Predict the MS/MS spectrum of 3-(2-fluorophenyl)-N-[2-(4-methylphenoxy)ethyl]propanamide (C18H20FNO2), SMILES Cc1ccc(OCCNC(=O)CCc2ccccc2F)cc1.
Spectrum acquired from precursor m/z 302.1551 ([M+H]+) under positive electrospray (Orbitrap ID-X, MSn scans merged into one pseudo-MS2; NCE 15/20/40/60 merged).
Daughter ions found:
mz,intensity,formula
194.0975,100,C11H13FNO+
109.0447,69,C7H6F+
152.1068,50,C9H14NO+
123.0602,35,C8H8F+
44.0494,31,C2H6N+
103.0540,17,C8H7+
302.1552,16,C18H21FNO2+
83.0291,12,
57.0134,6,
85.0520,5,C4H7NO+
